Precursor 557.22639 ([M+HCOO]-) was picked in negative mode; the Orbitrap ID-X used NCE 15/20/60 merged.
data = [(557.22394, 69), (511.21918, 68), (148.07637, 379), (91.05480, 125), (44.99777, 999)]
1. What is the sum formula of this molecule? C29H31F3N2O3
2. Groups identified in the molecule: amide, methoxy, tertiary amine, benzene ring, trifluoromethyl
3. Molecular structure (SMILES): O=C(NC)C(c1ccccc1)N1CCc2cc(OC)c(OC)cc2C1CCc1ccc(C(F)(F)F)cc1
4. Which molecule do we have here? Almorexant
